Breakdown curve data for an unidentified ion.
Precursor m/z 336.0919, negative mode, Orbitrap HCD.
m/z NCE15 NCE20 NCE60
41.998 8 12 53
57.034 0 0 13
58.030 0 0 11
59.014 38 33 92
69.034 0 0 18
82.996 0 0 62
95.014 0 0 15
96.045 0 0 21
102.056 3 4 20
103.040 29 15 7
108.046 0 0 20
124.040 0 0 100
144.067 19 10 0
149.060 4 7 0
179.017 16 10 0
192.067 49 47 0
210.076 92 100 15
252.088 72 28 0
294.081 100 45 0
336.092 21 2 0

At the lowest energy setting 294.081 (C14H16NO4S-) is the base peak; at the highest, 124.040 (C6H6NO2-) is.
1. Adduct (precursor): [M-H]-
2. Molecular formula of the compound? C16H19NO5S
3. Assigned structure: CC(C)(OC(C)=O)C(=O)NCC(O)(c1ccco1)c1cccs1
